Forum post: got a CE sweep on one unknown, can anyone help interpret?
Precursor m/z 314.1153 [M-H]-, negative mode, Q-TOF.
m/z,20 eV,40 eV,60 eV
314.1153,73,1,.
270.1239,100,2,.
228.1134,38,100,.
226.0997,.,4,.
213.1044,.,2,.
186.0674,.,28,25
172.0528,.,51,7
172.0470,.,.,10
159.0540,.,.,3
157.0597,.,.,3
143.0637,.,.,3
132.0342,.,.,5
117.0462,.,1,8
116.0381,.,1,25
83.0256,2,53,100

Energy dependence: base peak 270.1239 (C15H16N3O2-) at low CE -> 83.0256 (C3H3N2O-) at high CE.
Q: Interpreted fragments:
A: 270.1239 C15H16N3O2-; 228.1134 C13H14N3O-; 186.0674 C10H8N3O-; 172.0528 C9H6N3O-; 116.0381 C7H4N2-; 83.0256 C3H3N2O-
Q: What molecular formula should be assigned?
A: C16H17N3O4
Q: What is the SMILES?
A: Cc1nc(-c2cccc(C(=O)N3CCCC(C(=O)O)C3)c2)no1
